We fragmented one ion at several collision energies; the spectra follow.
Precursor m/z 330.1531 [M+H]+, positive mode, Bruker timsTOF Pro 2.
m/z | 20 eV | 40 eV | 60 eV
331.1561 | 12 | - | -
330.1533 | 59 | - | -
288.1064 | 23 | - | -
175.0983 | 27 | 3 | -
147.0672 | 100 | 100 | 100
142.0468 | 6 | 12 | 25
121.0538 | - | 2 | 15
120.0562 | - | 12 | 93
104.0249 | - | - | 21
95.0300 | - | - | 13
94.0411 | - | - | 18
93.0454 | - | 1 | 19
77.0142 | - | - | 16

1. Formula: C17H17F2N5
2. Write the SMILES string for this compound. CC1CCN(c2ccc(F)cc2F)CCN1c1cnc(C#N)cn1
